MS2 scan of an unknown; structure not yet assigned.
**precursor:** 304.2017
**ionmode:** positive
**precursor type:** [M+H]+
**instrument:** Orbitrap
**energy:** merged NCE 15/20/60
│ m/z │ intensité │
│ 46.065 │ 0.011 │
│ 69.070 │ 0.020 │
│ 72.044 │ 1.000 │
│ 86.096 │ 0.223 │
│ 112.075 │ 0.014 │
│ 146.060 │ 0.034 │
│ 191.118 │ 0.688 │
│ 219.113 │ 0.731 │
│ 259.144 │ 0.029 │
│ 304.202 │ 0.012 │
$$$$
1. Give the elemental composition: C17H25N3O2
2. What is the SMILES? CN(C)C(=O)NC(Cc1ccccc1)C(=O)N1CCCCC1
